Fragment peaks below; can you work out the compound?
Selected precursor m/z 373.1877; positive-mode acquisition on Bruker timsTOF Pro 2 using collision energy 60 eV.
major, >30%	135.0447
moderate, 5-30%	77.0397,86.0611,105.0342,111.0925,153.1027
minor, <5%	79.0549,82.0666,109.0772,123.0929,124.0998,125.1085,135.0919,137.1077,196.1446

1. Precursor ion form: [M+H]+
2. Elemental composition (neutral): C19H24N4O4
3. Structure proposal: Cc1nn(C)c(C)c1C1COCCN1C(=O)NCc1ccc2c(c1)OCO2
